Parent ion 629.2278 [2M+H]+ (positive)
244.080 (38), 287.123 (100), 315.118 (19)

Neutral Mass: 314.1100
Formula: C14H19FN2O3S
Smiles: CCC1C(=O)NCCCN1S(=O)(=O)c1c(C)cccc1F
Instrument: Bruker timsTOF Pro 2
Collision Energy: 40 eV
Ccs: 230.7
